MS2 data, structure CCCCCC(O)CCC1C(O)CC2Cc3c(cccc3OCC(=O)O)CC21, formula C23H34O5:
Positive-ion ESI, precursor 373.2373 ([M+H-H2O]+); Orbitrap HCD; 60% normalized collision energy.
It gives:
#M/Z	relative abundance	assignment
197.097	0.92	C14H13O+
169.065	0.70	C12H9O+
157.065	0.93	C11H9O+
156.057	0.59	C11H8O+
145.065	1.00	C10H9O+
95.086	0.70	C7H11+
81.070	0.71	C6H9+
67.054	0.97	C5H7+
